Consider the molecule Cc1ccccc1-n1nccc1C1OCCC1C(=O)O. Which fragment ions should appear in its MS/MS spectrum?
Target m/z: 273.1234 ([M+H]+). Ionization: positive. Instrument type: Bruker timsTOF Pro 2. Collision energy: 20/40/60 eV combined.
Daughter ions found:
- over 30%: 273.124 [C15H17N2O3+]
- 5 to 30%: 159.092 [C10H11N2+] 169.077 [C11H9N2+] 117.058 91.054 [C7H7+]
- up to 5%: 167.073 [C12H9N+] 142.066 [C10H8N+] 255.113 [C15H15N2O2+] 130.065 132.080 168.076 69.033 [C4H5O+] 182.092 209.108 [C14H13N2+]
